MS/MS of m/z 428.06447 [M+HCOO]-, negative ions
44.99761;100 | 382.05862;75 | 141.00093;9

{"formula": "C17H18FNO4S2", "precursor_ion": "C18H19FNO6S2-", "neutral_losses": "CH2O2 (formic acid from the adduct) to 382.05862", "smiles": "C1C(S(=O)(=O)c2ccccc2)CCN1S(=O)(=O)Cc1cccc(F)c1", "instrument": "Orbitrap ID-X", "collision_energy": "NCE 15%"}
